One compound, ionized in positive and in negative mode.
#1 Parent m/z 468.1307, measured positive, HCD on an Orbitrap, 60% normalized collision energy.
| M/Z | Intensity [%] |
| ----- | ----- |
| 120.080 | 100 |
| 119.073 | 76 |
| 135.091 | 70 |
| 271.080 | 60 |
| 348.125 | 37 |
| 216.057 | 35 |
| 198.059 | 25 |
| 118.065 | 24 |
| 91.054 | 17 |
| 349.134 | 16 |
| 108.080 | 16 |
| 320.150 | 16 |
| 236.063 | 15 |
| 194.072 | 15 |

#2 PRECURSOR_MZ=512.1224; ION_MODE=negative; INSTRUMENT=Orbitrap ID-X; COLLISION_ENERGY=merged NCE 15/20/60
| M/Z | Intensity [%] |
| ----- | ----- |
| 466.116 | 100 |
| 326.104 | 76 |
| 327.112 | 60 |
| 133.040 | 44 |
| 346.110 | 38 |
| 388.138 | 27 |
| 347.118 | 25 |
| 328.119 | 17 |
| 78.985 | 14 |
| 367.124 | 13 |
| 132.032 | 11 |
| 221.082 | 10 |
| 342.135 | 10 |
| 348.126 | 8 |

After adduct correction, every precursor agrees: 467.1234 from 468.1307 as [M+H]+; 467.1242 from 512.1224 as [M+HCOO]-.
Formula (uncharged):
C20H20F3N5O3S
Assign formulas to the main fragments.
from the [M+HCOO]- precursor, 466.116 C20H19F3N5O3S-; 388.138 C19H17F3N5O-; 78.985 CH3O2S-
Proposed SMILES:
CN(c1cccc(CNc2nc(Nc3ccc(O)cc3)ncc2C(F)(F)F)c1)S(C)(=O)=O
